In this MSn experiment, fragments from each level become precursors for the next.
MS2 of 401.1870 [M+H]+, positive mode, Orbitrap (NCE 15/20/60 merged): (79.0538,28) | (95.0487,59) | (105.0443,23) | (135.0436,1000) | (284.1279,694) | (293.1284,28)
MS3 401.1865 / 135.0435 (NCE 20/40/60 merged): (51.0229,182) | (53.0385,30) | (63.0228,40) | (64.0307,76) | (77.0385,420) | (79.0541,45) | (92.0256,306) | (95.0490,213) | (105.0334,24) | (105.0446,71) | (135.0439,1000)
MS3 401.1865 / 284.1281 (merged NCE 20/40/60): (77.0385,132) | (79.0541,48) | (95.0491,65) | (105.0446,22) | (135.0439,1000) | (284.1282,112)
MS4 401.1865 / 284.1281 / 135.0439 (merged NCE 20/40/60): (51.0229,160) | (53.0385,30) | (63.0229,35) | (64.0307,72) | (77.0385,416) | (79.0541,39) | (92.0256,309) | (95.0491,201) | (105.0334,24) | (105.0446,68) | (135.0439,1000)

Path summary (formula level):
C25H25N2O3+, minus C17H18N2O gives C8H7O2+
C25H25N2O3+, minus C8H7N gives C17H18NO3+, minus C9H11NO gives C8H7O2+
FORMULA	C25H24N2O3
SMILES	COc1ccc(C(CNC(=O)c2ccccc2OC)c2c[nH]c3ccccc23)cc1
